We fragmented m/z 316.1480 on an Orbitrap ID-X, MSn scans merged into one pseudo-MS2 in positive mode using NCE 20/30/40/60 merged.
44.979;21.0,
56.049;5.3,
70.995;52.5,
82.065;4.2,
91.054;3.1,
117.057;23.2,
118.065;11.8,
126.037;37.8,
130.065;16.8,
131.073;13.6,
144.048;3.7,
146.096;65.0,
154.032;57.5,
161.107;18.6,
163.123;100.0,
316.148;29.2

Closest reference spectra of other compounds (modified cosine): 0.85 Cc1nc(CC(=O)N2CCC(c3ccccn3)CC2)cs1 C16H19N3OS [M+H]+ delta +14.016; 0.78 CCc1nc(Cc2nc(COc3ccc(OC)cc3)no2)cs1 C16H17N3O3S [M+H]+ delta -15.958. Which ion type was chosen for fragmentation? [M+H]+. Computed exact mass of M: 315.1405. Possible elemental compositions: C17H21N3OS (+0.6 ppm), C9H25N5O3S2 (+2.7 ppm), C14H22FN3O2S (-3.0 ppm), C15H26NO2PS (-4.6 ppm); 16 CHNOPSFCl formulas within 5 ppm. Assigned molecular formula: C17H21N3OS. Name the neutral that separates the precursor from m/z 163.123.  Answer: C7H7NOS. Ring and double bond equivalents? 9. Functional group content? amide; pyridine; piperidine; thiazole. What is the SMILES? CCc1nc(CC(=O)N2CCC(c3ccccn3)CC2)cs1. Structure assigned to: 2-(2-ethyl-1,3-thiazol-4-yl)-1-[4-(pyridin-2-yl)piperidin-1-yl]ethan-1-one.
